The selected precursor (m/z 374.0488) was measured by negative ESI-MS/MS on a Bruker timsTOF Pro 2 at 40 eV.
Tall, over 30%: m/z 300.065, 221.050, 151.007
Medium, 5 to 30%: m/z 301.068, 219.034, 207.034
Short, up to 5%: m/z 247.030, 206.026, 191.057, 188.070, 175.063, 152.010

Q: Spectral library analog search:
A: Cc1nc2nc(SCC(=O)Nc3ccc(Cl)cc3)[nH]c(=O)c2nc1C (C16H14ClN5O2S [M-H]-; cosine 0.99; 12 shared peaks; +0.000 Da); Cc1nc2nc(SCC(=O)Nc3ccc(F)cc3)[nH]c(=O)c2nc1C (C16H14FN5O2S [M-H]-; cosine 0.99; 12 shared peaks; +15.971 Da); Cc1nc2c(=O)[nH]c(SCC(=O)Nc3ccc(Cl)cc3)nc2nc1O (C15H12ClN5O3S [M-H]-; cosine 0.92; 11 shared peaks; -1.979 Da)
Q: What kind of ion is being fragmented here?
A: [M-H]-
Q: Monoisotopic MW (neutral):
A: 375.0557
Q: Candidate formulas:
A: C16H14ClN5O2S (+1.1 ppm), C21H10FNO5 (+4.7 ppm), C18H15Cl2N3O2 (+5.2 ppm), C12H9F4N7OS (+9.4 ppm); 155 CHNOPSFCl formulas within 10 ppm
Q: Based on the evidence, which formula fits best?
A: C16H14ClN5O2S
Q: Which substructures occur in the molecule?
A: amide, thioether, benzene ring, pyrimidine, aryl chloride
Q: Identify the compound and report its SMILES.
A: Cc1nc2nc(SCC(=O)Nc3cccc(Cl)c3)[nH]c(=O)c2nc1C
